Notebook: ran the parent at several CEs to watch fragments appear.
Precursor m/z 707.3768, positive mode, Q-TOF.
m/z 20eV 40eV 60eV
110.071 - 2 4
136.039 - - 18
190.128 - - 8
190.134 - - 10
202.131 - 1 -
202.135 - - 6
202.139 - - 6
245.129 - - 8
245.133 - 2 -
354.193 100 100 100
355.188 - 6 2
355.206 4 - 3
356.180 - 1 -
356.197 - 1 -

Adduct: [2M+H]+
Fragments: 354.193 C19H24N5O2+, 190.134 C11H16N3+, 136.039 C7H6NO2+
Formula: C19H23N5O2
Smiles: O=C(c1coc(C2CC2)n1)N1CC(c2nc(C3CC3)n[nH]2)C(C2CC2)C1
